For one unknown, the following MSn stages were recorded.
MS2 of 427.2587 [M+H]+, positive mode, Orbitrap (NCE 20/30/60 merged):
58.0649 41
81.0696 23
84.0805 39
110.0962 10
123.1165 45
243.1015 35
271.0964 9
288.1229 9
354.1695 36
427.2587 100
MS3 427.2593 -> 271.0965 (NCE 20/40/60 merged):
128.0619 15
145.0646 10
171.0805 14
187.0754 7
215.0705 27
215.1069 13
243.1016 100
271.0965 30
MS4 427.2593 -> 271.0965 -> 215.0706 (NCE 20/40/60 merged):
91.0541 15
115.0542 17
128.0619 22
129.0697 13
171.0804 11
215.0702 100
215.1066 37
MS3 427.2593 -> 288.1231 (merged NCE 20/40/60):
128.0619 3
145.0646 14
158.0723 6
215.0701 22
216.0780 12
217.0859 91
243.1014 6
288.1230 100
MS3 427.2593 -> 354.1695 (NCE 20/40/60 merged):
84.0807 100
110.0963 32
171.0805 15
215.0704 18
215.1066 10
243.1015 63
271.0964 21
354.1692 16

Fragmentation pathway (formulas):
C25H35N2O4+ -(C9H20N2)-> C16H15O4+ -(C3H4O)-> C13H11O3+
C25H35N2O4+ -(C9H17N)-> C16H18NO4+
C25H35N2O4+ -(C4H11N)-> C21H24NO4+
Formula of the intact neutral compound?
C25H34N2O4
Proposed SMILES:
Cc1cc(OC(C)C(=O)NC2CC(C)(C)NC(C)(C)C2)c2c3c(c(=O)oc2c1)CCC3
